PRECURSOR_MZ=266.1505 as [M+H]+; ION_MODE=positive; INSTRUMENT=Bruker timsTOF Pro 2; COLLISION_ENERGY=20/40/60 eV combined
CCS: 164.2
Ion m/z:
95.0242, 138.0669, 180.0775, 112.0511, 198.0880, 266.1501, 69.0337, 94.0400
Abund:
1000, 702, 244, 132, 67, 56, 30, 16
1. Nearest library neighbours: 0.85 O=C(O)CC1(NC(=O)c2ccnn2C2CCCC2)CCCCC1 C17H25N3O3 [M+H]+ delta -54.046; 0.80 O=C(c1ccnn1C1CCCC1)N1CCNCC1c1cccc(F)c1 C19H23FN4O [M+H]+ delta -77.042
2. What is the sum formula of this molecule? C13H19N3O3
3. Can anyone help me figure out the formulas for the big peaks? 198.0880 C8H12N3O3+; 180.0775 C8H10N3O2+; 138.0669 C6H8N3O+; 112.0511 C4H6N3O+; 95.0242 C4H3N2O+; 69.0337 C4H5O+
4. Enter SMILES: CC(CC(=O)O)NC(=O)c1ccnn1CC1CCC1
5. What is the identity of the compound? 3-{[1-(cyclobutylmethyl)-1H-pyrazol-5-yl]formamido}butanoic acid
